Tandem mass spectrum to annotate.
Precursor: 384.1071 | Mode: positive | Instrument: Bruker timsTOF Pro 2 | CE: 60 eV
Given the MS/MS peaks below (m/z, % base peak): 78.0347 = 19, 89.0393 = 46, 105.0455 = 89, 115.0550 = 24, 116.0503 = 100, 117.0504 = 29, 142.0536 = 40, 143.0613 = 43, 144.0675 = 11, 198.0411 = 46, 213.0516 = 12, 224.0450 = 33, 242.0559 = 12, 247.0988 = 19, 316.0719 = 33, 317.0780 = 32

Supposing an [M+H]+ ion, M works out to 384.1071 - 1.0073 = 383.0998 Da.
Searched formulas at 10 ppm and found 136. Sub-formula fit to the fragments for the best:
C14H18FN7OS2 0.0 ppm, 100%
C11H14ClF4N9 +0.4 ppm, 100%
C19H12F3N5O +1.1 ppm, 100%
C15H14N9O2P -2.6 ppm, 100%
C17H17N7S2 +3.0 ppm, 100%
Fragments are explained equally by C19H12F3N5O and C17H17N7S2; identified formula C19H12F3N5O (+1.1 ppm, RDBE 15).
Fragments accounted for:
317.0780 C16H10F3N3O+, loss of C3H3N2
316.0719 C16H9F3N3O+, loss of C3H4N2
242.0559 C10H7F3N3O+, loss of C9H6N2
224.0450 C10H5F3N3+, loss of C9H8N2O
Confirmed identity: 4-[4-(1H-pyrazol-1-yl)phenoxy]-2-(pyridin-3-yl)-6-(trifluoromethyl)pyrimidine, C19H12F3N5O, FC(F)(F)c1cc(Oc2ccc(-n3cccn3)cc2)nc(-c2cccnc2)n1
